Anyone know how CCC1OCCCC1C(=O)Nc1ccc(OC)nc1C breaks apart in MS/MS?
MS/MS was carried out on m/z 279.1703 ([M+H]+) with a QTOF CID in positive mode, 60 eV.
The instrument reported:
165.0664	23	C8H9N2O2+
150.0430	57	C7H6N2O2+
133.0398	24	C7H5N2O+
124.0635	100	C6H8N2O+
123.0552	28	C6H7N2O+
122.0477	47	C6H6N2O+
121.0399	30	C6H5N2O+
105.0451	30	C6H5N2+
96.0684	39	C5H8N2+
95.0606	41	C5H7N2+
80.0493	18	C5H6N+
78.0340	20	C5H4N+
Collision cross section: 165.4
